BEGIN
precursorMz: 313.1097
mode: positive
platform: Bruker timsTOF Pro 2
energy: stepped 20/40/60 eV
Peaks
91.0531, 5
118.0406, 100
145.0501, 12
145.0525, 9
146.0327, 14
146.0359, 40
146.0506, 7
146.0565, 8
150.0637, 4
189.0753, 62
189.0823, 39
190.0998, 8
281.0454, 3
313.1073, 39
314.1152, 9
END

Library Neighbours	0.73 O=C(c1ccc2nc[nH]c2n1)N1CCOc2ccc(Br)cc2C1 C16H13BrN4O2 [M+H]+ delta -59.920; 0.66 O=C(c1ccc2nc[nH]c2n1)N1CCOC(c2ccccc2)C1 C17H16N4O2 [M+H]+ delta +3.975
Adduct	[M+H]+
Neutral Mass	312.1023
Formula	C16H13FN4O2
Smiles	O=C(c1ccc2nc[nH]c2n1)N1CCOc2cccc(F)c2C1
